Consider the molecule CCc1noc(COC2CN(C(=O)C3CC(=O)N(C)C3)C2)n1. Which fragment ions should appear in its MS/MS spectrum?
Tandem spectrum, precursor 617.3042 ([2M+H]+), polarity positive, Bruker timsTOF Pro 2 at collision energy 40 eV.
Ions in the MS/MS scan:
109.078;6% [C6H9N2+]
138.056;3% [C7H8NO2+]
156.115;3% [C7H14N3O+]
211.072;4%
238.119;3% [C11H16N3O3+]
253.166;5% [C12H21N4O2+]
266.114;100% [C12H16N3O4+]
309.156;37% [C14H21N4O4+]
CCS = 238.9
